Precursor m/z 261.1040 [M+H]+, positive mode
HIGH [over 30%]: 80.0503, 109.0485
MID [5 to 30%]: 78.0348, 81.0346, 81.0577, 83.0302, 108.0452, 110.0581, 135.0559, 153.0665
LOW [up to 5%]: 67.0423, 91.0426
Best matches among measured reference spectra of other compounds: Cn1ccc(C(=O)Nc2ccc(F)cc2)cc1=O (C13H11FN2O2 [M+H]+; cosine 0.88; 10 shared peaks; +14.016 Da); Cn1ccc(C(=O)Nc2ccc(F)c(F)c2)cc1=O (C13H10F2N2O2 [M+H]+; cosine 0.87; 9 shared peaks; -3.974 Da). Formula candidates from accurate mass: C16H17ClO (-0.3 ppm), C14H13FN2O2 (+2.4 ppm), C7H10F2N8O (+8.3 ppm), C9H16N4O3S (+9.3 ppm); 22 CHNOPSFCl formulas within 10 ppm. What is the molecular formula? C14H13FN2O2. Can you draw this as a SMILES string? C(NC(=O)c1ccc(=O)n(C)c1)c1cccc(F)c1. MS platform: Bruker timsTOF Pro 2. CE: 60 eV. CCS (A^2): 168.4.
